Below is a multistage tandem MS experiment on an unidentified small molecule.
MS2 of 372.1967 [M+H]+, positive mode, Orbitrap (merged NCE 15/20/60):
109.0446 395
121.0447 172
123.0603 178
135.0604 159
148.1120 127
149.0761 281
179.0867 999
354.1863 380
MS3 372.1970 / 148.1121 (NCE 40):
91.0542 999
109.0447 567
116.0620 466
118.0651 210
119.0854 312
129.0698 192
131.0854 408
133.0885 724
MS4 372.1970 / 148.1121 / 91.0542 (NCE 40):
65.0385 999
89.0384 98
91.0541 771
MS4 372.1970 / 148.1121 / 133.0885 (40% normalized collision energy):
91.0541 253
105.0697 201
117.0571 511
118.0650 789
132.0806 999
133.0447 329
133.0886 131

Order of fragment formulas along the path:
C22H27FNO3+, minus C12H13FO3 gives C10H14N+, minus C3H7N gives C7H7+
C22H27FNO3+, minus C12H13FO3 gives C10H14N+, minus CH3 gives C9H11N+
Elemental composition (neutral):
C22H26FNO3
Annotation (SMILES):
Cc1cc(C)cc(C(O)CNC(=O)C2(c3ccc(F)cc3)CCOCC2)c1
